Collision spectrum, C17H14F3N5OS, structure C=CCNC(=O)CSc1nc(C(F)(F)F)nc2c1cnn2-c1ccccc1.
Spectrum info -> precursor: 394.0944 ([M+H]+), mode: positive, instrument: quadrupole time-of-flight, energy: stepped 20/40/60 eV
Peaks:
[309.0423, 100] C13H8F3N4S+
[337.0371, 68] C14H8F3N4OS+
[394.0948, 23] C17H15F3N5OS+
[243.0483, 19]
[263.0542, 14] C12H6F3N4+
[236.0434, 11]
